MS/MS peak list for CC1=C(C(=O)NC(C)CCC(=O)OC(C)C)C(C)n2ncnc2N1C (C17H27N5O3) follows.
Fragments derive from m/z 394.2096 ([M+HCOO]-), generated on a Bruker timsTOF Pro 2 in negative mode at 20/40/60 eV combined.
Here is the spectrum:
82.029, 8% [C4H4NO-]; 97.054, 18% [C3H5N4-]; 98.063, 22% [C5H8NO-]; 147.066, 4%; 147.068, 5% [C7H7N4-]; 163.098, 3%; 163.101, 3% [C8H11N4-]; 189.077, 23%; 189.081, 14%; 288.147, 100% [C14H18N5O2-]
